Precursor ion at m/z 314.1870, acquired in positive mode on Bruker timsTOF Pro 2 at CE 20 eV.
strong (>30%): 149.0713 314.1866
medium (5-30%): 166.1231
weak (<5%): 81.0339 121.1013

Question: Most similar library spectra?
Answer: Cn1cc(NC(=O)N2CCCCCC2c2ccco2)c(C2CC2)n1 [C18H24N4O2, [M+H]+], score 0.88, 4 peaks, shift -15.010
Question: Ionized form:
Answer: [M+H]+
Question: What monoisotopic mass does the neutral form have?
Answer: 313.1790
Question: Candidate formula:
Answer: C18H23N3O2
Question: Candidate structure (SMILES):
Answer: Cc1ccc(NC(=O)N2CCCCCC2c2ccco2)c(C)n1
Question: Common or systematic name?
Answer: N-(2,6-dimethylpyridin-3-yl)-2-(furan-2-yl)azepane-1-carboxamide
